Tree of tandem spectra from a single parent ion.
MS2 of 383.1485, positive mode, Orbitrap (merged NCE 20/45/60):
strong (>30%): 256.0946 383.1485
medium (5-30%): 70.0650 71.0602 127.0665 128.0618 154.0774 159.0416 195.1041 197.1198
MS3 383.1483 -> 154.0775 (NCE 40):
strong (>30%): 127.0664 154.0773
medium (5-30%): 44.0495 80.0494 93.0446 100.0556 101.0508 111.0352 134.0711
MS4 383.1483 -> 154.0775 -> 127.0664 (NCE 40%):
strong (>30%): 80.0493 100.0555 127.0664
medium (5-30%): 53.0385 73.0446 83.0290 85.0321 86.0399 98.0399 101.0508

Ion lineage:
C18H19F4N4O+ -(C11H10F3NO)-> C7H9FN3+ -(CHN)-> C6H8FN2+
1. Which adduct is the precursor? [M+H]+
2. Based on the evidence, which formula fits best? C18H18F4N4O
3. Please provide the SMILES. Cc1ncnc(N2CCN(C(=O)Cc3cccc(C(F)(F)F)c3)CC2)c1F
